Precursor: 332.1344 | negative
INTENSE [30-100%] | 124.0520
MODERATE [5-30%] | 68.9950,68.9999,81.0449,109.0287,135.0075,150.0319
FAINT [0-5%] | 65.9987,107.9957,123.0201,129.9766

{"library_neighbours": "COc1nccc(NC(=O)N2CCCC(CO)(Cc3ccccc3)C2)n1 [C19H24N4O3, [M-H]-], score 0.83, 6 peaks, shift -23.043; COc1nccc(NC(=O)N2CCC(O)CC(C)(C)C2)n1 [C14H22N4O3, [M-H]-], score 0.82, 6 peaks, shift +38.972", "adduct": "[M-H]-", "candidate_formulas": "C13H18F3N5O2 (+1.3 ppm), C16H20FN5S (-2.0 ppm), C10H19F4N5O3 (-2.2 ppm), C15H27NO3S2 (-4.7 ppm), C9H25FN5O3PS (+5.1 ppm); 46 CHNOPSFCl formulas within 10 ppm", "formula": "C13H18F3N5O2", "fragments": "150.0319 C6H4N3O2-; 124.0520 C5H6N3O-; 81.0449 C4H5N2-; 68.9950 CF3-; 65.9987 C3NO-", "smiles": "CC1CN(C(=O)Nc2ccnc(OC)n2)CCN1CC(F)(F)F", "instrument": "Bruker timsTOF Pro 2", "collision_energy": "60 eV", "ccs": "177.5"}
